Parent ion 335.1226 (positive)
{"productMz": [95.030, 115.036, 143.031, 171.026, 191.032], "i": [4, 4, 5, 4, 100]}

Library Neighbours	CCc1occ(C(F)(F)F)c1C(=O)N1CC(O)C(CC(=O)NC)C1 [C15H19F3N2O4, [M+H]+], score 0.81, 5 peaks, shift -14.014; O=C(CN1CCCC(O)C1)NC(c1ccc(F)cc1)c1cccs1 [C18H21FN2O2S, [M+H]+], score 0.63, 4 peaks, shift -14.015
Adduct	[M+H]+
Formula	C14H17F3N2O4
Smiles	CCc1occ(C(F)(F)F)c1C(=O)N1CC(O)C(CC(N)=O)C1
Instrument	Bruker timsTOF Pro 2
Collision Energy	40 eV
